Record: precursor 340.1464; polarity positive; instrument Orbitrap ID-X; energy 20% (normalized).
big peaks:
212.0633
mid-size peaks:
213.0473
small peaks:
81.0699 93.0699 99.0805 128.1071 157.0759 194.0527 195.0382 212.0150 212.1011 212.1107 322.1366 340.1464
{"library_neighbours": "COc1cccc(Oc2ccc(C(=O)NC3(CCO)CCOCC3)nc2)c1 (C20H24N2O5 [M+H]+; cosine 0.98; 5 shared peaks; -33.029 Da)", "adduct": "[M+H]+", "neutral_mass": "339.1394", "formula": "C16H19F2N3O3", "smiles": "O=C(NC1(CCO)CCOCC1)c1cccc2[nH]c(C(F)F)nc12"}
